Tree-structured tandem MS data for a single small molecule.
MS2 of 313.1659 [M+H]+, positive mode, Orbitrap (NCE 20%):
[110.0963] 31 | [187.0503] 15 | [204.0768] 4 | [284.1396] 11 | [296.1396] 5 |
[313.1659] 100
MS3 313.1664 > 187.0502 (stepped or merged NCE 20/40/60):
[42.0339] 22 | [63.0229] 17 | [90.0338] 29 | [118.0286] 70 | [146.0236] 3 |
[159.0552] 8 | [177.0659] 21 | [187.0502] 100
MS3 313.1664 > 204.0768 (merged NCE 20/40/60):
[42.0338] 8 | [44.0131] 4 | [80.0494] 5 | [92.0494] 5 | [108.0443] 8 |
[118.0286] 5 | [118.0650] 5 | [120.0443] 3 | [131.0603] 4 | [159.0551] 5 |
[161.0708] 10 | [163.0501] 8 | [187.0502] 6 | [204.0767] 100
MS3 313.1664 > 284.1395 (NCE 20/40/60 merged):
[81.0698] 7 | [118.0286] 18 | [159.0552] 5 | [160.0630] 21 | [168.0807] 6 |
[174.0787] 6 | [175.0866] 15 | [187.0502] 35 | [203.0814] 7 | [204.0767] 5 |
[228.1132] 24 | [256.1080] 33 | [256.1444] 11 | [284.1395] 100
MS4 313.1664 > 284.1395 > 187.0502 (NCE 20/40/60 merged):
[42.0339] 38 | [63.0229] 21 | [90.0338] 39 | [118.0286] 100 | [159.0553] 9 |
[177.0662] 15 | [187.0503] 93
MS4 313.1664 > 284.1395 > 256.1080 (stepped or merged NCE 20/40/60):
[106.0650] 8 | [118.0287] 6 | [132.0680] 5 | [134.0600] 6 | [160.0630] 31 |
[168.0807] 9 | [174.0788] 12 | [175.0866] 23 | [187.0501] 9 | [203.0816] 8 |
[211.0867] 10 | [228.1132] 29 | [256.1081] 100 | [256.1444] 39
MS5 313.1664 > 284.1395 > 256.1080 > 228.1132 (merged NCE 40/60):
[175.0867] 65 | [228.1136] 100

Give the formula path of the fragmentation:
C17H21N4O2+ -(C7H14N2)-> C10H7N2O2+
C17H21N4O2+ -(C7H11N)-> C10H10N3O2+
C17H21N4O2+ -(CH3N)-> C16H18N3O2+ -(C6H11N)-> C10H7N2O2+
C17H21N4O2+ -(CH3N)-> C16H18N3O2+ -(C2H4)-> C14H14N3O2+ -(CO)-> C13H14N3O+
Formula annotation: C17H20N4O2
What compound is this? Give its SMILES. Cc1nc2cc(C(=O)NC3CCNC34CCC4)ccc2c(=O)[nH]1
